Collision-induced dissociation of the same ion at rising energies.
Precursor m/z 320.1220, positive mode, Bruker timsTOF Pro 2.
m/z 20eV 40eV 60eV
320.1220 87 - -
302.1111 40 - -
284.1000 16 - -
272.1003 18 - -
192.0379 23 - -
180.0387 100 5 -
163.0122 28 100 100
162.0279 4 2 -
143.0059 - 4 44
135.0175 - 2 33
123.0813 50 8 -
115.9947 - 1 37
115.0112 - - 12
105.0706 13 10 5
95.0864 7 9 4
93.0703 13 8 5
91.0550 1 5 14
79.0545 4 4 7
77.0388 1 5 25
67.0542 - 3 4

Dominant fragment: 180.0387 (C5H5F3N3O+) at low energy, 163.0122 (C5H2F3N2O+) at high energy.
adduct: [M+H]+
fragments: 302.1111 C13H15F3N3O2+; 284.1000 C13H13F3N3O+; 272.1003 C12H13F3N3O+; 192.0379 C6H5F3N3O+; 180.0387 C5H5F3N3O+; 163.0122 C5H2F3N2O+; 135.0175 C4H2F3N2+; 93.0703 C7H9+
formula: C13H16F3N3O3
smiles: O=C(NC1CC(O)C12CCOCC2)c1nc[nH]c1C(F)(F)F
name: N-[(1R,3R)-3-hydroxy-7-oxaspiro[3.5]nonan-1-yl]-5-(trifluoromethyl)-1H-imidazole-4-carboxamide
